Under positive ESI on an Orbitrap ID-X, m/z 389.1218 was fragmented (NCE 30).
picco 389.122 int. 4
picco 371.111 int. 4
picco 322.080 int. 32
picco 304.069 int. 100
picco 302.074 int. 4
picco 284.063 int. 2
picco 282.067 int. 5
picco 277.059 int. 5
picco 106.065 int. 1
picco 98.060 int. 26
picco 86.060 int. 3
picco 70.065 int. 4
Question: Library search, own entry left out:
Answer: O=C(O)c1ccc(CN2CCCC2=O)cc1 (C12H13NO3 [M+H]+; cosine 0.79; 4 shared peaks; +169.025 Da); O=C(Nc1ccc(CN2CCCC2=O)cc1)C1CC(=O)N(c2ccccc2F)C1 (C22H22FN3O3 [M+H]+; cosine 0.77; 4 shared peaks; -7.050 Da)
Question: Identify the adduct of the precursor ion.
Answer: [M+H]+
Question: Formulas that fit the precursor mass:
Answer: C19H15F3N4O2 (-0.5 ppm), C10H22Cl2N8O4 (+1.1 ppm), C22H14F2N4O (+2.5 ppm), C13H21Cl2F3N6 (-3.0 ppm), C16H31Cl2O2PS (-3.7 ppm); 76 CHNOPSFCl formulas within 5 ppm
Question: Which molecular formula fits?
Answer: C19H15F3N4O2
Question: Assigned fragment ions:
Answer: 371.111 C19H14F3N4O+; 322.080 C15H11F3N3O2+; 304.069 C15H9F3N3O+; 302.074 C15H10F2N3O2+; 277.059 C14H8F3N2O+; 98.060 C5H8NO+; 70.065 C4H8N+
Question: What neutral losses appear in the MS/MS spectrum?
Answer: H2O (water) to 371.111
Question: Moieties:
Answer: amide, lactam, nitrile, benzene ring, pyridine, trifluoromethyl
Question: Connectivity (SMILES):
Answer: O=C1CCCN1Cc1cccc(NC(=O)c2cnc(C(F)(F)F)c(C#N)c2)c1
